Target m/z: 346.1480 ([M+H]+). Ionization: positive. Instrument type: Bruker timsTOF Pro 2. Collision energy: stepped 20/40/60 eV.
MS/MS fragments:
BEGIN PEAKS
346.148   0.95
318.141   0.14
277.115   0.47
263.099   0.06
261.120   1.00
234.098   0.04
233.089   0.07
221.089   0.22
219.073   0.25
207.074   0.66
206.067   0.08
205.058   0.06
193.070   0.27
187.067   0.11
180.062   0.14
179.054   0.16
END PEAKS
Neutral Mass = 345.1401
Precursor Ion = C17H18F2N5O+
Fragments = 277.115 C15H15F2N2O+, 261.120 C15H15F2N2+, 221.089 C12H11F2N2+, 219.073 C12H9F2N2+, 207.074 C11H9F2N2+
Formula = C17H17F2N5O
Rdbe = 11
Groups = alcohol, aniline nitrogen, benzene ring, pyridine, pyrrolidine, aryl fluoride
Smiles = Cc1cc(N2CCC(O)(Cn3ccnn3)C2)c2ccc(F)c(F)c2n1
Name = 1-(7,8-difluoro-2-methylquinolin-4-yl)-3-[(1H-1,2,3-triazol-1-yl)methyl]pyrrolidin-3-ol
